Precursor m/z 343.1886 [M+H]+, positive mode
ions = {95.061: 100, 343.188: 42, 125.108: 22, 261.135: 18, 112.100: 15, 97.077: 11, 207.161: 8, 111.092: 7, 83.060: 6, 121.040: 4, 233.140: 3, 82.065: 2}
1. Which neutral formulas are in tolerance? C11H28Cl2N8 (-0.2 ppm), C17H22N6O2 (+2.6 ppm), C13H27FN2O7 (+3.2 ppm); 46 CHNOPSFCl formulas within 10 ppm
2. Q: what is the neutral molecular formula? C17H22N6O2
3. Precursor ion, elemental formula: C17H23N6O2+
4. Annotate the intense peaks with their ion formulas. 261.135 C13H17N4O2+, 125.108 C7H13N2+, 95.061 C5H7N2+
5. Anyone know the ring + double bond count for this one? 10
6. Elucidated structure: c1(-c2noc(CN3CCN(Cc4nccn4C)C(C)C3)n2)ccco1
7. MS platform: Bruker timsTOF Pro 2
8. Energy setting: 20/40/60 eV combined
9. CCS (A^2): 179.1
